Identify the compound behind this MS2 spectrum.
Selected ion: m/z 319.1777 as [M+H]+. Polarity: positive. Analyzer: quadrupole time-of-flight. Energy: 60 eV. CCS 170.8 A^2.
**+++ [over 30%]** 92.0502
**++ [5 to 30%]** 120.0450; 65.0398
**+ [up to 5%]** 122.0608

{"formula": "C16H22N4O3", "smiles": "COCCN1C(=O)NC2CN(C(=O)c3cccnc3C)CCC21", "name": "(3aR,7aS)-1-(2-methoxyethyl)-5-(2-methylpyridine-3-carbonyl)-octahydro-1H-imidazo[4,5-c]pyridin-2-one"}
